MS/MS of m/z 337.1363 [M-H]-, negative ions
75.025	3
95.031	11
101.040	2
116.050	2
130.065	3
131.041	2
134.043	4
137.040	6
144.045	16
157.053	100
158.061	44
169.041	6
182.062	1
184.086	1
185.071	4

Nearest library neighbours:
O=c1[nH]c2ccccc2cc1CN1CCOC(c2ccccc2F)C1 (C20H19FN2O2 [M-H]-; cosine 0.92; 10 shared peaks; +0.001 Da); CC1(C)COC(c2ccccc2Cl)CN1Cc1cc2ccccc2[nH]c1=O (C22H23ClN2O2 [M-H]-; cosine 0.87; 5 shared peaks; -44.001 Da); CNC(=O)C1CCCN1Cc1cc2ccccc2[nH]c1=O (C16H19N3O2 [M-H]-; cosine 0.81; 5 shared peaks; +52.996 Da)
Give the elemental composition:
C20H19FN2O2
Top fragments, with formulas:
169.041 C10H5N2O-, 158.061 C10H8NO-, 157.053 C10H7NO-, 144.045 C9H6NO-, 95.031 C6H4F-
Anyone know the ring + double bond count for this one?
12
Known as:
3-{[2-(3-fluorophenyl)morpholin-4-yl]methyl}-1,2-dihydroquinolin-2-one
SMILES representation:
O=c1[nH]c2ccccc2cc1CN1CCOC(c2cccc(F)c2)C1
MS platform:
Bruker timsTOF Pro 2
CE:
60 eV
CCS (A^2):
183.0
